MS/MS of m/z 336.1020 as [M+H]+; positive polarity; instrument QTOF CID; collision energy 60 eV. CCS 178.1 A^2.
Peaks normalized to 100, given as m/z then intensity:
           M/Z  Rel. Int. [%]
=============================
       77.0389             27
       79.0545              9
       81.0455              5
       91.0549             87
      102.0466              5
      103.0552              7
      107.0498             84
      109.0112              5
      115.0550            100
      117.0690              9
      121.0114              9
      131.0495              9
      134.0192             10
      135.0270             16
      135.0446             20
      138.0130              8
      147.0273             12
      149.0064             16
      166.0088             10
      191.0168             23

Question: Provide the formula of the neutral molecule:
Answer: C15H17N3O4S
Question: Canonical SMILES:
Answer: CC(C)c1ccc(C(=O)O)cc1S(=O)(=O)NCc1cccnn1
